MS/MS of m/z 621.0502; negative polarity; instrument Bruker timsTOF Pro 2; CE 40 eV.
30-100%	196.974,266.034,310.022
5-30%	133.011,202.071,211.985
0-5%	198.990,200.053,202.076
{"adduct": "[2M-H]-", "neutral_mass": "311.0286", "formula": "C13H13NO4S2", "smiles": "O=C(O)C1CC(NS(=O)(=O)c2csc3ccccc23)C1", "name": "3-(1-benzothiophene-3-sulfonamido)cyclobutane-1-carboxylic acid"}
